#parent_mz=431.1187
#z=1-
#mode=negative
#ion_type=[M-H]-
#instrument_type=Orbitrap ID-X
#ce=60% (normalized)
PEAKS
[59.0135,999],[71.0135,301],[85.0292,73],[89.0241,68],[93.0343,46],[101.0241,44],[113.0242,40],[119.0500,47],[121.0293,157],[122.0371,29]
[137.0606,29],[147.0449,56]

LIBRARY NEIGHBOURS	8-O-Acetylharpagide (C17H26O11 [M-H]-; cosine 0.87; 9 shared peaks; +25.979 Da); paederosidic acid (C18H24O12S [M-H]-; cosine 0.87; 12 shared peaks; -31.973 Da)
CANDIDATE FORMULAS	C18H24O12 (-1.9 ppm), C25H21ClF4 (-1.9 ppm), C11H21F5N4O8 (-4.6 ppm); 126 CHNOPSFCl formulas within 5 ppm
FORMULA	C18H24O12
FRAGMENTS	121.0293 C7H5O2-, 89.0241 C3H5O3-, 85.0292 C4H5O2-, 71.0135 C3H3O2-, 59.0135 C2H3O2-
DIAGNOSTIC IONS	113.0242 = hexuronic-acid or hexose ring fragment; 59.0135 = acetate or sugar cross-ring ion
CLASS	Lipids and lipid-like molecules > Prenol lipids > Terpene glycosides
NP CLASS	Terpenoids / Monoterpenoids / Iridoids monoterpenoids
SMILES	CC(=O)OCC1=CC(O)C2C(C(=O)O)=COC(OC3OC(CO)C(O)C(O)C3O)C12
NAME	Asperulosidic acid
REPORTED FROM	Morinda citrifolia, Morinda elliptica, among others
